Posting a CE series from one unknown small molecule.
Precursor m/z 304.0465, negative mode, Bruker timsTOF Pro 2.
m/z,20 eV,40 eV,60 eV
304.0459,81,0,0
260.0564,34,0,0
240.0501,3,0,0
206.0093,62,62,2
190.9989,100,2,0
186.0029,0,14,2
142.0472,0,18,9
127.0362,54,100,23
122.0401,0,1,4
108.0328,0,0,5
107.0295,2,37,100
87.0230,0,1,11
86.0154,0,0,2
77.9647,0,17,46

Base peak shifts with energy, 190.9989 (C7H5F2O2S-) first, then 107.0295 (C7H4F-) at the top of the ramp.
- What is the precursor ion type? [M-H]-
- Dominant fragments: 260.0564 C11H12F2NO2S-, 206.0093 C7H6F2NO2S-, 190.9989 C7H5F2O2S-, 186.0029 C7H5FNO2S-, 127.0362 C7H5F2-, 107.0295 C7H4F-, 87.0230 C7H3-, 77.9647 NO2S-
- What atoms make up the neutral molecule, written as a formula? C12H13F2NO4S
- Structure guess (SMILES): Cc1cc(F)c(S(=O)(=O)NC2CC(C(=O)O)C2)cc1F
